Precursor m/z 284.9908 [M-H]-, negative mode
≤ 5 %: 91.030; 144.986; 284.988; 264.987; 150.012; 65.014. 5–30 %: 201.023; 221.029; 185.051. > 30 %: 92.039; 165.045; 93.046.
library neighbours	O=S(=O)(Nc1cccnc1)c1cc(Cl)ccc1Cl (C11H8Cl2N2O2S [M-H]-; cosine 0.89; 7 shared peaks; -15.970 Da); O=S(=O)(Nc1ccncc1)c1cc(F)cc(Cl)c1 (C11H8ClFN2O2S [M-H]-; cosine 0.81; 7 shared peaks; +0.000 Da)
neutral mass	285.9979
formula	C11H8ClFN2O2S
fragments	93.046 C5H5N2-, 91.030 C5H3N2-
rdbe	8
smiles	O=S(=O)(Nc1ccncc1)c1cccc(Cl)c1F
instrument	Bruker timsTOF Pro 2
collision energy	40 eV
ccs	155.2
